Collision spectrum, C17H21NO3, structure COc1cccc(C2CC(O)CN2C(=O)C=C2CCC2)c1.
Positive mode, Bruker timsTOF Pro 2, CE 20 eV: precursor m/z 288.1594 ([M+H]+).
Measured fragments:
- small peaks [≤ 5 %]: 112.0762 [C6H10NO+]
- mid-size peaks [5–30 %]: 154.0866 [C8H12NO2+]	159.0809 [C11H11O+]	176.1075 [C11H14NO+]	194.1186 [C11H16NO2+]
- big peaks [> 30 %]: 95.0497 [C6H7O+]	288.1598 [C17H22NO3+]
